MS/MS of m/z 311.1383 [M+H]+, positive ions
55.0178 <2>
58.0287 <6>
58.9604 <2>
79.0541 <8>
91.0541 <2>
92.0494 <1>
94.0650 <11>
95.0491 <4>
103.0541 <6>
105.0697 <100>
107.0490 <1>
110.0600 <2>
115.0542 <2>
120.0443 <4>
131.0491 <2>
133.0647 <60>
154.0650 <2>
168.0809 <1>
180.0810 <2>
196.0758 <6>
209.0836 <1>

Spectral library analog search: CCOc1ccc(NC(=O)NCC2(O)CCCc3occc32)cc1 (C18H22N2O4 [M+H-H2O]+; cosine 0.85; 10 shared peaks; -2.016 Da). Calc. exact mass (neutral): 310.1317. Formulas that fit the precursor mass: C6H18F4N8S (-0.3 ppm), C18H18N2O3 (-2.3 ppm), C12H23ClN2O5 (+4.8 ppm); 21 CHNOPSFCl formulas within 5 ppm. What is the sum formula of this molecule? C18H18N2O3. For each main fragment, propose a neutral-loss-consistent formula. 196.0758 C13H10NO+, 133.0647 C9H9O+, 105.0697 C8H9+, 94.0650 C6H8N+, 79.0541 C6H7+. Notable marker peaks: 91.0541 = benzyl/tropylium. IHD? 11. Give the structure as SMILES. CNC(=O)c1cccc(NC(=O)C2CCOc3ccccc32)c1. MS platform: Orbitrap ID-X. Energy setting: NCE 60%.
